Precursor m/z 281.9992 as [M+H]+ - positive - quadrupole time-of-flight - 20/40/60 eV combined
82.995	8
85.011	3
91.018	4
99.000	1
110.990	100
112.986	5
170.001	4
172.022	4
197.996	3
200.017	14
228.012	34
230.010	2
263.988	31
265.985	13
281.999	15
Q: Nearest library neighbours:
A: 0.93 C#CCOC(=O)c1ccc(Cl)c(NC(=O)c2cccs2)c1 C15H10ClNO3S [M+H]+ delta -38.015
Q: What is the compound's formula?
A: C12H8ClNO3S
Q: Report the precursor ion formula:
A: C12H9ClNO3S+
Q: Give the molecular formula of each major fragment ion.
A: 263.988 C12H7ClNO2S+, 228.012 C12H6NO2S+, 200.017 C11H6NOS+, 172.022 C10H6NS+, 170.001 C7H5ClNO2+, 110.990 C5H3OS+, 91.018 C6H3O+, 82.995 C4H3S+
Q: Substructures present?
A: carboxylic acid; amide; benzene ring; thiophene; aryl chloride
Q: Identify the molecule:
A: 4-chloro-3-(thiophene-2-amido)benzoic acid
Q: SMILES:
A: O=C(O)c1ccc(Cl)c(NC(=O)c2cccs2)c1
